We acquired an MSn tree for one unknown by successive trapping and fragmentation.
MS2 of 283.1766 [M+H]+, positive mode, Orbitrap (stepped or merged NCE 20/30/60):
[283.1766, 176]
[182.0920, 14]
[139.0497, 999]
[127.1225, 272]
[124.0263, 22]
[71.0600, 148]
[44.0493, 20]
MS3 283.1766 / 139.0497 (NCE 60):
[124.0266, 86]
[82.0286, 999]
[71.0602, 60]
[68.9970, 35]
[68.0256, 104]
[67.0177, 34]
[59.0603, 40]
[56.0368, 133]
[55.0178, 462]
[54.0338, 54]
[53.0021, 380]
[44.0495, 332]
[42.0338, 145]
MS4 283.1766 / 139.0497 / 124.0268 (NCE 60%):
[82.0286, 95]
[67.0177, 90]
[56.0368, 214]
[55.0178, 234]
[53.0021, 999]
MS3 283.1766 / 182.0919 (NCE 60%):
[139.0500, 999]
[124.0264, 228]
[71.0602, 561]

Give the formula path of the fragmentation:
C13H23N4O3+, minus C7H16N2O gives C6H7N2O2+, minus CH3 gives C5H4N2O2+
C13H23N4O3+, minus C5H11NO gives C8H12N3O2+
Question: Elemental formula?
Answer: C13H22N4O3
Question: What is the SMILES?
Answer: CC(O)CN1CCN(C(=O)c2cn(C)nc2OC)CC1
